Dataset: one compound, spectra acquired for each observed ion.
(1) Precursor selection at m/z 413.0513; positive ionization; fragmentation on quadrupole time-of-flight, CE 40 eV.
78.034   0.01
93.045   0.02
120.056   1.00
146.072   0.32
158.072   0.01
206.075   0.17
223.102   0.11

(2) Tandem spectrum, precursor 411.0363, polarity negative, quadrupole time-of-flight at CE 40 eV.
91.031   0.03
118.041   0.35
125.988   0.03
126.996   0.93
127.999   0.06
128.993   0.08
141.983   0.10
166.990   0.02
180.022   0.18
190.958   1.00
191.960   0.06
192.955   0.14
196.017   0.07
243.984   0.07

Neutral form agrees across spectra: 412.0440 from 413.0513 as [M+H]+, 412.0436 from 411.0363 as [M-H]-.
{"formula": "C16H17ClN4O3S2", "fragments": "from the [M-H]- precursor, 243.984 C9H7ClNO3S-; 190.958 C6H4ClO3S-; 126.996 C6H4ClO-; 118.041 C6H4N3-", "smiles": "CSCCC(NS(=O)(=O)c1cccc(Cl)c1O)c1nnc2ccccn12"}
